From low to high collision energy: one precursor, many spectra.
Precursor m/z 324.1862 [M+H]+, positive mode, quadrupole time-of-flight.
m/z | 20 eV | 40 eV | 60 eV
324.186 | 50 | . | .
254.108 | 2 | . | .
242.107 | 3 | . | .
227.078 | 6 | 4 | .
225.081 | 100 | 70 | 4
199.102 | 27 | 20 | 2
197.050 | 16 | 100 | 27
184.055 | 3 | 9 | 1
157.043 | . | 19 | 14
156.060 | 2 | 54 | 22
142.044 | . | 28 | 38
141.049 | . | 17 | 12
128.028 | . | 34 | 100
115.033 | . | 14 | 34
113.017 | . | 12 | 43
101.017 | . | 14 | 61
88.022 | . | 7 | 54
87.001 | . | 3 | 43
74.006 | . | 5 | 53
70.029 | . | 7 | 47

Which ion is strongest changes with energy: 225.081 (C9H13N4OS+) at the low end, 128.028 (C4H6N3S+) at the high end.
Question: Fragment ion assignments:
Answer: 225.081 C9H13N4OS+; 199.102 C8H15N4S+; 197.050 C7H9N4OS+; 156.060 C6H10N3S+; 142.044 C5H8N3S+; 141.049 C6H9N2S+; 128.028 C4H6N3S+; 113.017 C4H5N2S+
Question: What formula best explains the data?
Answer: C15H25N5OS
Question: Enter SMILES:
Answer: CCCC1CC1NC(=O)N1CCCN(c2nc(C)ns2)CC1
